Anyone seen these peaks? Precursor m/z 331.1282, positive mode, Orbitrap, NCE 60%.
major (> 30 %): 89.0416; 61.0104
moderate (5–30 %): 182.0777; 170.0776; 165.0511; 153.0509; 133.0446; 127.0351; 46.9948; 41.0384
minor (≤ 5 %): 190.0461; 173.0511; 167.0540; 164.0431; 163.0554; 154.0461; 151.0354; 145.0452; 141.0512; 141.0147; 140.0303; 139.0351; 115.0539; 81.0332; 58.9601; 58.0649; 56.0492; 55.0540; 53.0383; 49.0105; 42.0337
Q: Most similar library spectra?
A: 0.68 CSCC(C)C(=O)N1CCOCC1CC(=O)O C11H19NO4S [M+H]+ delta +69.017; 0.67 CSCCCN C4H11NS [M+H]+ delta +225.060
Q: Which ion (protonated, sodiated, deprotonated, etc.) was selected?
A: [M+H]+
Q: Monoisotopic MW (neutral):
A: 330.1214
Q: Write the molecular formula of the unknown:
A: C15H20F2N2O2S
Q: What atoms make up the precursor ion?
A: C15H21F2N2O2S+
Q: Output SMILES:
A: CSCC(C)NC(=O)NC1CCOC1c1ccc(F)c(F)c1
